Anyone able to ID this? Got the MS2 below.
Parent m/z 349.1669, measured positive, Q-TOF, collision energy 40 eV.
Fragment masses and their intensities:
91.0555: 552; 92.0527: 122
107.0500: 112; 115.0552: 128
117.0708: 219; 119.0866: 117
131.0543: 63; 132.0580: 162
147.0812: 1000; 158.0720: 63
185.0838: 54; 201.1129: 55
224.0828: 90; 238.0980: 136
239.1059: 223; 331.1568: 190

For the [M+H]+ case the neutral comes to 349.1669 - 1.0073 = 348.1596 Da.
The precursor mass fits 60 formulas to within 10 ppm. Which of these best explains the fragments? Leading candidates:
C18H25N2O3P -1.9 ppm, 93%
C20H20N4O2 +2.9 ppm, 94%
C10H18F2N10O2 +4.0 ppm, 94%
C17H24N4O2S -6.8 ppm, 93%
Tied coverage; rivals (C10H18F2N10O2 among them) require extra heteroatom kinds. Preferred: C20H20N4O2, +2.9 ppm, RDBE 13.
Annotated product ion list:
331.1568 C20H19N4O+, loss of water (H2O)
147.0812 C10H11O+, loss of C10H10N4O
132.0580 C7H6N3+, loss of C13H15NO2
117.0708 C9H9+, loss of C11H12N4O2
91.0555 C7H7+, loss of C13H14N4O2
Fragment-to-structure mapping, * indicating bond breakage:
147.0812 *C1(c2cccc(OC)c2)CC1
117.0708 *c1cccc(C2(*)CC2)c1
These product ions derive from COc1cccc(C2(C(=O)Nc3ccn(Cc4ccncc4)n3)CC2)c1, molecular formula C20H20N4O2.
